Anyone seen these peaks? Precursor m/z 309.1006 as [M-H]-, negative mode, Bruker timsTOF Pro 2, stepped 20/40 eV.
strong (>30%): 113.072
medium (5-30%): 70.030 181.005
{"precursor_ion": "C15H18ClN2O3-", "fragments": "113.072 C5H9N2O-; 70.030 C3H4NO-", "formula": "C15H19ClN2O3", "smiles": "COC(=O)CC(NC(=O)C1CCNC1)c1ccc(Cl)cc1"}
